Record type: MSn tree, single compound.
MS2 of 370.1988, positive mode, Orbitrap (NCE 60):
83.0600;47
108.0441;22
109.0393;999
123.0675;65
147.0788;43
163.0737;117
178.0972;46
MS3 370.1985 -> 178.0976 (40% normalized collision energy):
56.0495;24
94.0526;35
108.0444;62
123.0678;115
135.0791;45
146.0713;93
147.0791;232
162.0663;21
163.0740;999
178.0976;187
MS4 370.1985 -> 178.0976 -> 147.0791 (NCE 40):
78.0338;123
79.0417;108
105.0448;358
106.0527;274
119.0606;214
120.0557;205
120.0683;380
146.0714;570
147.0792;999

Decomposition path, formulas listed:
C18H24N7O2+ -(C9H12N4O)-> C9H12N3O+ -(CH3O)-> C8H9N3+
{"adduct": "[M+H]+", "formula": "C18H23N7O2", "smiles": "COc1ccc(NC(=O)c2cnn(C(C)(C)C)c2C)cc1-n1nnnc1C"}
